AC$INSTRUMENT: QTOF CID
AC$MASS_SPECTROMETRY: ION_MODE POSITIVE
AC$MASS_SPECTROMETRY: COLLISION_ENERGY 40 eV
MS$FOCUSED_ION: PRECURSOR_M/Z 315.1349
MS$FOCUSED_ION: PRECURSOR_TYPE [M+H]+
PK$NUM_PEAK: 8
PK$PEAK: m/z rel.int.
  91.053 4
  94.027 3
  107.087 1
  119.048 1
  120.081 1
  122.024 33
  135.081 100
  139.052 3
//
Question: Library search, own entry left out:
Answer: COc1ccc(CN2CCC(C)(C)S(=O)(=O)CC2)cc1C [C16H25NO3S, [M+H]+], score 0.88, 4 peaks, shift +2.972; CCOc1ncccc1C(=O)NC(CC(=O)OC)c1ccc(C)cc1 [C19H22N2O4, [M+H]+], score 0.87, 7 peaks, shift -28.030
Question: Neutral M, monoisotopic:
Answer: 314.1267
Question: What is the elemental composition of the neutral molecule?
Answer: C17H18N2O4
Question: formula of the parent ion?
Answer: C17H19N2O4+
Question: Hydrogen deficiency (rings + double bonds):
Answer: 10
Question: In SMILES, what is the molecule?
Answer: COC(=O)CC(NC(=O)c1cccnc1O)c1ccc(C)cc1
